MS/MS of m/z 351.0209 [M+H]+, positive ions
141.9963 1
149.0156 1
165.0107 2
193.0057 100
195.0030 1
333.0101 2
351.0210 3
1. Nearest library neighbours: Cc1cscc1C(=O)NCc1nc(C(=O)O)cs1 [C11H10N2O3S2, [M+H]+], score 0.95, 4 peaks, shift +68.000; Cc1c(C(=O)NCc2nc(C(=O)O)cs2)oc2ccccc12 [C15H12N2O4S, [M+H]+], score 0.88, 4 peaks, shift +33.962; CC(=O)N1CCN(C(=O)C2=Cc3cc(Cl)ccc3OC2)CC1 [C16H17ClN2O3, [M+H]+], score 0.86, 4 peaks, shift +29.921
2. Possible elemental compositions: C15H11ClN2O4S (+2.3 ppm), C11H15ClF3O3PS (+4.6 ppm), C11H9F3N4O2S2 (+4.9 ppm); 144 CHNOPSFCl formulas within 10 ppm
3. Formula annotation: C15H11ClN2O4S
4. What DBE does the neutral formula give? 11
5. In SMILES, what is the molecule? O=C(NCc1nc(C(=O)O)cs1)C1=Cc2cc(Cl)ccc2OC1
6. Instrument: Bruker timsTOF Pro 2
7. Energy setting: 20 eV
8. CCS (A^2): 184.5
